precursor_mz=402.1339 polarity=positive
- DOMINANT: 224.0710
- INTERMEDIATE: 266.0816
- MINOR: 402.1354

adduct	[M+H]+
neutral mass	401.1263
formula	C24H19NO5
fragments	266.0816 C16H12NO3+; 224.0710 C14H10NO2+
class	Benzenoids / Phenol esters
smiles	c1ccc2c(c1)C(c1ccc(OC(C)=O)cc1)(c1ccc(OC(C)=O)cc1)C(=O)N2
name	Oxyphenisatin acetate
instrument	Orbitrap ID-X
collision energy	NCE 15
